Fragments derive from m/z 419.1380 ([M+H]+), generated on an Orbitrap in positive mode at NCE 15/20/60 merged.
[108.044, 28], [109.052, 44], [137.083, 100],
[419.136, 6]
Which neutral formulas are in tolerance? C19H22N4O5S (-0.9 ppm), C14H29Cl2N4O4P (+0.9 ppm), C12H28ClN6O4PS (-2.8 ppm), C10H21F3N10OS2 (+3.3 ppm), C18H27Cl2F3O3 (+4.3 ppm); 105 CHNOPSFCl formulas within 5 ppm. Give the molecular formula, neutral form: C19H22N4O5S. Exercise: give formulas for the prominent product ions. 108.044 C6H6NO+. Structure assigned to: 5-{4-[(4-ETHOXYPHENYL)SULFAMOYL]-5-METHYLFURAN-2-YL}-N,N-DIMETHYL-1H-PYRAZOLE-4-CARBOXAMIDE. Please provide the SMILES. Cc1oc(-c2[nH]ncc2C(=O)N(C)C)cc1S(=O)(=O)Nc1ccc(OCC)cc1.
